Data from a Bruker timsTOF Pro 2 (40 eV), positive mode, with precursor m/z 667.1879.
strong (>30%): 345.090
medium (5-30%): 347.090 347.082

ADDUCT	[2M+Na]+
NEUTRAL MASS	322.0997
FORMULA	C15H16ClFN4O
